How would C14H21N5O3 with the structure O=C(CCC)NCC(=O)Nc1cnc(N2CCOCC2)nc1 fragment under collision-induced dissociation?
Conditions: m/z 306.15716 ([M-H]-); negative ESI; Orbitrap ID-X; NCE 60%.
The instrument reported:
Product m/z,I(rel),ion
41.99792,73,CNO-
107.04788,32,C5H5N3-
121.05090,78,C5H5N4-
126.05492,32,
133.05080,137,C6H5N4-
134.05861,399,
135.06641,114,C6H7N4-
149.08191,42,C7H9N4-
161.04547,32,C7H5N4O-
178.07190,40,C7H8N5O-
179.09230,1000,C8H11N4O-
236.11340,386,C10H14N5O2-
